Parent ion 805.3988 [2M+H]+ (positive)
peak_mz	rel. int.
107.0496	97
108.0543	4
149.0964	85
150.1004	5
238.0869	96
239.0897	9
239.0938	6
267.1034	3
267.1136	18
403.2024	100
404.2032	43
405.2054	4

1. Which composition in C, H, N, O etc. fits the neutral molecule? C25H26N2O3
2. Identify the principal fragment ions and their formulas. 403.2024 C25H27N2O3+, 267.1136 C16H15N2O2+, 238.0869 C15H12NO2+, 149.0964 C10H13O+, 107.0496 C7H7O+
3. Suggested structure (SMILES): Cc1ccc(C(=O)NCc2ccc(OC(C)C)cc2)cc1NC(=O)c1ccccc1
4. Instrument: Bruker timsTOF Pro 2
5. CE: 20/40/60 eV combined
6. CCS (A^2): 290.6
